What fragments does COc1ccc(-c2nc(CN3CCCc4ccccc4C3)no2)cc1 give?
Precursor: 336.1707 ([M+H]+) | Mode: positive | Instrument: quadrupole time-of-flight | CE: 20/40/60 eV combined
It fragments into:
<pre>
91.0546/90 "C7H7+"
105.0704/104 "C8H9+"
115.0546/191 "C9H7+"
117.0703/906 "C9H9+"
135.0446/70
160.1127/1000 "C11H14N+"
185.1078/35
336.1714/89 "C20H22N3O2+"
</pre>
